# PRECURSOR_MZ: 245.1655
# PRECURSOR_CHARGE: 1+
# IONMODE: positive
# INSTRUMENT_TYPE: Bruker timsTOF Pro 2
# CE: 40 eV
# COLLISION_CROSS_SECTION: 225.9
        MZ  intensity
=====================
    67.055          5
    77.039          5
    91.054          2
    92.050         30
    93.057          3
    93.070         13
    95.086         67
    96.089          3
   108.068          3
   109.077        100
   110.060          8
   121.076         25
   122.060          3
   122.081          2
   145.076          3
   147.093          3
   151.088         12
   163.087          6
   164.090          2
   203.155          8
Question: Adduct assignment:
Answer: [M+H]+
Question: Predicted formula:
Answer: C15H20N2O
Question: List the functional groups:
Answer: amide; aniline nitrogen; benzene ring
Question: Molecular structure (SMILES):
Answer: CC(=O)Nc1cccc(NC2CCCC3CC32)c1
Question: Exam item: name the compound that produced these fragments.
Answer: N-(3-{[(1R,6S)-bicyclo[4.1.0]heptan-2-yl]amino}phenyl)acetamide
